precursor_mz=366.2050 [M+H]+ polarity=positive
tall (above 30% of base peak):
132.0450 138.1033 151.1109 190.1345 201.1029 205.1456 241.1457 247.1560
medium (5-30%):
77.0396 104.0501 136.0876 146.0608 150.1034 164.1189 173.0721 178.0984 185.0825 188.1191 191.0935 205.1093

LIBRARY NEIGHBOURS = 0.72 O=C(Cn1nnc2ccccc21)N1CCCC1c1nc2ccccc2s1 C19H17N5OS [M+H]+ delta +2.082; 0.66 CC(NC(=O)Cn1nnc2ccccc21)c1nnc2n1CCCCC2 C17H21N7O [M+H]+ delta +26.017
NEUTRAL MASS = 365.1964
FORMULA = C19H23N7O
FRAGMENTS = 247.1560 C13H19N4O+, 205.1456 C11H17N4+, 190.1345 C11H16N3+, 188.1191 C11H14N3+, 164.1189 C9H14N3+, 150.1034 C8H12N3+, 138.1033 C7H12N3+, 136.0876 C7H10N3+
SMILES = O=C(Cn1nnc2ccccc21)N1CCCC1c1nnc2n1CCCCC2
INSTRUMENT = Bruker timsTOF Pro 2
COLLISION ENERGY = 40 eV
